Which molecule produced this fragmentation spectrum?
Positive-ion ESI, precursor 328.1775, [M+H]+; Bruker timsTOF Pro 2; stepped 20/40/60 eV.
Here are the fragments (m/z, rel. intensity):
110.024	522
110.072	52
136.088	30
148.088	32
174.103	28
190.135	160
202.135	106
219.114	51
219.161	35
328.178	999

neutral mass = 327.1695
precursor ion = C17H22N5O2+
fragments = 202.135 C12H16N3+, 190.135 C11H16N3+, 110.024 C5H4NO2+
formula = C17H21N5O2
rdbe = 10
name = 3-cyclopropyl-5-[(3R,4R)-4-cyclopropyl-1-(5-methyl-1,3-oxazole-4-carbonyl)pyrrolidin-3-yl]-1H-1,2,4-triazole
smiles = Cc1ocnc1C(=O)N1CC(c2nc(C3CC3)n[nH]2)C(C2CC2)C1
